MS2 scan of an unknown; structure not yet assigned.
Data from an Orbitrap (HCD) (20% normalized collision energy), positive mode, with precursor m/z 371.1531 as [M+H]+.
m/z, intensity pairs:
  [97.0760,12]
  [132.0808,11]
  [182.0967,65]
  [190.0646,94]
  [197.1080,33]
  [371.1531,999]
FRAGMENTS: 197.1080 C13H13N2+; 190.0646 C6H12N3O2S+; 182.0967 C13H12N+
FORMULA: C19H22N4O2S
SMILES: Cc1cnn(C)c1S(=O)(=O)N(C)C(C)c1cccc(-c2ccncc2)c1
